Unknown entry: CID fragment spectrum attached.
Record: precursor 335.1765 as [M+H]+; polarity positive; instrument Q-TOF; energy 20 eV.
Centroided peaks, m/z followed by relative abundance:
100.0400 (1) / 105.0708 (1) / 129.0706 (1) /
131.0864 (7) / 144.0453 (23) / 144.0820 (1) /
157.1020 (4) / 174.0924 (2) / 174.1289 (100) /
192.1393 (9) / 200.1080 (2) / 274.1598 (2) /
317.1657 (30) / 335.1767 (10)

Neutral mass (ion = [M+H]+): 335.1765 - 1.0073 = 334.1692 Da.
My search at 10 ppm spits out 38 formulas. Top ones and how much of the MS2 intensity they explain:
C18H23FN2O3 -0.1 ppm, 99%
C8H21F3N8O3 +1.1 ppm, 86%
C12H24FN6O2P +2.9 ppm, 97%
C21H22N2O2 +3.3 ppm, 100%
C14H19FN8O +7.9 ppm, 98%
Candidate C21H22N2O2 preferred (+3.3 ppm, RDBE 12); candidates such as C18H23FN2O3 achieve the same coverage only with more heteroatom kinds.
Main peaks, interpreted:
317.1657 C21H21N2O+, loss of water (H2O)
192.1393 C12H18NO+, loss of C9H5NO
174.1289 C12H16N+, loss of C9H7NO2
157.1020 C12H13+, loss of C9H10N2O2
144.0453 C9H6NO+, loss of C12H17NO
131.0864 C10H11+, loss of C11H12N2O2
The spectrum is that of {2-[1-(1H-indole-2-carbonyl)piperidin-4-yl]phenyl}methanol, C21H22N2O2, SMILES O=C(c1cc2ccccc2[nH]1)N1CCC(c2ccccc2CO)CC1.
